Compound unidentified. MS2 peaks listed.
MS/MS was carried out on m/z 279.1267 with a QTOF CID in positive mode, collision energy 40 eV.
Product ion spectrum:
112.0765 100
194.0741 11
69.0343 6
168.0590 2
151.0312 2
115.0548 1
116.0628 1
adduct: [M+H]+
formula: C15H19ClN2O
smiles: c1(Cl)cccc2c1CCN(CCNC(=O)C1CC1)C2
name: N-[2-(5-chloro-1,2,3,4-tetrahydroisoquinolin-2-yl)ethyl]cyclopropanecarboxamide
